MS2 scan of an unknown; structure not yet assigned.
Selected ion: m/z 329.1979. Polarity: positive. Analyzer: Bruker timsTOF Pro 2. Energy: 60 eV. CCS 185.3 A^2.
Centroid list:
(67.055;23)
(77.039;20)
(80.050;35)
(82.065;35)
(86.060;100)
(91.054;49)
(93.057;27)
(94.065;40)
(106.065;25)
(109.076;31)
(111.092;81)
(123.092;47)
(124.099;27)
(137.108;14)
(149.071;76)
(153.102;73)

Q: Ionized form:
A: [M+H]+
Q: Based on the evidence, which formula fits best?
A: C18H24N4O2
Q: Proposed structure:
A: Cc1cccc(NC(=O)N2CCOCC2c2c(C)nn(C)c2C)c1
